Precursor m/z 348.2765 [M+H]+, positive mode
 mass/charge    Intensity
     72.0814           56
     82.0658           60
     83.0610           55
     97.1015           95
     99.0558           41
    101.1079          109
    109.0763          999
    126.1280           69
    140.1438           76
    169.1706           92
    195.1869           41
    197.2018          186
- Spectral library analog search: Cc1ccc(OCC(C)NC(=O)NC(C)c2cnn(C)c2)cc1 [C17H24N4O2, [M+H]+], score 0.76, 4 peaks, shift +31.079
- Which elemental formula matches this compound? C19H33N5O
- SMILES: CC(NC(=O)N1CCCN(CC2CCCCC2)CC1)c1ccn(C)n1
- Instrument: Bruker timsTOF Pro 2
- CE: 60 eV
- CCS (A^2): 185.4
